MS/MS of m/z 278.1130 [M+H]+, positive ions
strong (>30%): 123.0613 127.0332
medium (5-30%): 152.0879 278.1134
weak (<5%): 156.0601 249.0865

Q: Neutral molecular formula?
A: C14H16FN3S
Q: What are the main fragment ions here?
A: 156.0601 C6H10N3S+, 152.0879 C9H11FN+, 127.0332 C5H7N2S+, 123.0613 C8H8F+
Q: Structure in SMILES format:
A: Cc1ccc(CNCc2nnc(C3CC3)s2)cc1F
Q: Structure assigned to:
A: [(5-cyclopropyl-1,3,4-thiadiazol-2-yl)methyl][(3-fluoro-4-methylphenyl)methyl]amine
Q: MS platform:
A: Bruker timsTOF Pro 2
Q: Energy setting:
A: 20 eV
Q: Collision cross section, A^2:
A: 163.2
